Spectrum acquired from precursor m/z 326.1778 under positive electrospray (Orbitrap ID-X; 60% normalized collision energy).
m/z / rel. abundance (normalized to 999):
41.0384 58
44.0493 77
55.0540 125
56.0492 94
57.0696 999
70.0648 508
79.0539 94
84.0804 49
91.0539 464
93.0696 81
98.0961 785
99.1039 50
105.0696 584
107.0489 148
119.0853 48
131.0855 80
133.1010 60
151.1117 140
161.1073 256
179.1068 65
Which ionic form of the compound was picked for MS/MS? [M+H]+. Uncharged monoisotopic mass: 325.1712. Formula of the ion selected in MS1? C17H28NO3S+. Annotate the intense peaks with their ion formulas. 98.0961 C6H12N+; 70.0648 C4H8N+; 57.0696 C4H9+. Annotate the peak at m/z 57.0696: C4H9+. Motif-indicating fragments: 57.0696 = butyl cation. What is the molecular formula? C17H27NO3S. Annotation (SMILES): COc1ccc(S(=O)(=O)N2CCCCCC2)cc1C(C)(C)C.
